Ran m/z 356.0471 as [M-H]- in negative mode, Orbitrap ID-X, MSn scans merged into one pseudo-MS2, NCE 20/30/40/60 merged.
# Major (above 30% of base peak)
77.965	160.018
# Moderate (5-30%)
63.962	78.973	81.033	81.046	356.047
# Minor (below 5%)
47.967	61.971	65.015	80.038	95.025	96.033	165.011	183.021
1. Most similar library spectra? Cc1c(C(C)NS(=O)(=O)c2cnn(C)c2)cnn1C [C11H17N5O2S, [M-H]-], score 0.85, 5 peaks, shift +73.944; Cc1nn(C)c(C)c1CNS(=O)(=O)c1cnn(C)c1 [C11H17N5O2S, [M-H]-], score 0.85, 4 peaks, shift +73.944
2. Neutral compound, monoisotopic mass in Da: 357.0550
3. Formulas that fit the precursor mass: C12H12FN5O5S (+0.2 ppm), C20H8FN3O3 (-1.7 ppm), C14H16ClN3O4S (-1.8 ppm), C7H15F4N5O3S2 (-2.4 ppm), C13H13F2N5OS2 (+4.0 ppm); 70 CHNOPSFCl formulas within 5 ppm
4. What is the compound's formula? C14H16ClN3O4S
5. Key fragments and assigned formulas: 160.018 C4H6N3O2S-; 78.973 HNO2S-; 77.965 NO2S-
6. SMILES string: Cn1cnc(S(=O)(=O)NCC(Cc2ccccc2Cl)C(=O)O)c1
